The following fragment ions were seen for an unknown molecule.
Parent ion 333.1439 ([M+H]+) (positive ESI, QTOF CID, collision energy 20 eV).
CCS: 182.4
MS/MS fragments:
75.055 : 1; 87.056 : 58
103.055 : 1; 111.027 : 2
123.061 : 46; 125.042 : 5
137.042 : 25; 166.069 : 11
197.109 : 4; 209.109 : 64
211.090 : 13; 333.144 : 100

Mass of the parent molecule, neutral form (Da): 332.1359. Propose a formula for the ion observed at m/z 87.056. C3H7N2O+. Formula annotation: C18H21FN2OS. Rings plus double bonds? 9. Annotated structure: s1ccc2c1CCN(CC(=O)NC(C)c1ccc(F)cc1)C2C.
